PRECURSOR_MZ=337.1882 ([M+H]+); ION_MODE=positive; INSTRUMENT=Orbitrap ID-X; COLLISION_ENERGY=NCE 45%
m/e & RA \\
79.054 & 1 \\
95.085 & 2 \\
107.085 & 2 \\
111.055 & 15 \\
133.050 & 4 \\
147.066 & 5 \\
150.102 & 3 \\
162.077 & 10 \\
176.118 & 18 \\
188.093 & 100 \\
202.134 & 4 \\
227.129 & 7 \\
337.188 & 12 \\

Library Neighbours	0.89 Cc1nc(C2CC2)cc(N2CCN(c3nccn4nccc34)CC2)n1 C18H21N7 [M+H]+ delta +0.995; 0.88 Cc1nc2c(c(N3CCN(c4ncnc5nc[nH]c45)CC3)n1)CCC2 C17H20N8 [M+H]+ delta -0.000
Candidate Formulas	C17H20N8 (-0.5 ppm), C14H29N2O5P (-1.4 ppm), C16H24F4N2O (-4.6 ppm); 13 CHNOPSFCl formulas within 5 ppm
Formula	C17H20N8
Fragments	188.093 C9H10N5+; 176.118 C10H14N3+; 162.077 C7H8N5+
Smiles	Cc1cc(N2CCN(c3ncnc4[nH]ncc34)CC2)nc(C2CC2)n1
Name	2-cyclopropyl-4-methyl-6-(4-{1H-pyrazolo[3,4-d]pyrimidin-4-yl}piperazin-1-yl)pyrimidine
